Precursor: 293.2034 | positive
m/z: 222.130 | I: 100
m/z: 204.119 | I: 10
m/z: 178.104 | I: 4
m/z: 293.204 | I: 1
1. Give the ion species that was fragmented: [M+H]+
2. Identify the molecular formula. C17H25FN2O
3. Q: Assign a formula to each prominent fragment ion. 222.130 C13H17FNO+; 204.119 C13H15FN+; 178.104 C11H13FN+
4. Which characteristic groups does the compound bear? alcohol; secondary amine; aniline nitrogen; benzene ring; piperidine; aryl fluoride
5. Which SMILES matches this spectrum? C=C(C)CNC(C)c1cc(F)ccc1N1CCC(O)CC1
6. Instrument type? Bruker timsTOF Pro 2
7. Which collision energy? 20 eV
8. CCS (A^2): 166.9
